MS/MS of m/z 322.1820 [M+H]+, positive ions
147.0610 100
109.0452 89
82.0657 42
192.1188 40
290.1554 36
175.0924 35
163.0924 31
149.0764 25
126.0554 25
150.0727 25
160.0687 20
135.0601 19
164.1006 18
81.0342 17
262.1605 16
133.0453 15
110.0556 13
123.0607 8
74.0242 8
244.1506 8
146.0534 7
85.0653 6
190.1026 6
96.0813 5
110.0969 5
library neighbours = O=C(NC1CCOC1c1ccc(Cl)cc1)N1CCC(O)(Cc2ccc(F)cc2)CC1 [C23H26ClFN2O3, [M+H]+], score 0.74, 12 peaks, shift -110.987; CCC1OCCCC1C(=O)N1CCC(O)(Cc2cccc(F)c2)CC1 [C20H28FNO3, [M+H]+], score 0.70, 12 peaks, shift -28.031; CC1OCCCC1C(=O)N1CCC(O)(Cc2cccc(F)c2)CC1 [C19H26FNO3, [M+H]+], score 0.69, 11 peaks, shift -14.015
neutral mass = 321.1740
candidate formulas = C18H24FNO3 (+2.2 ppm), C8H22F3N7O3 (+3.4 ppm), C10H23N7O5 (-4.2 ppm), C12H25FN5O2P (+5.4 ppm), C11H21F2N7O2 (+7.0 ppm); 22 CHNOPSFCl formulas within 10 ppm
formula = C18H24FNO3
diagnostic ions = 109.0452 = fluorobenzyl
smiles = COC(C(=O)N1CCC(O)(Cc2cccc(F)c2)CC1)C1CC1
instrument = Bruker timsTOF Pro 2
collision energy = 40 eV
ccs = 177.1
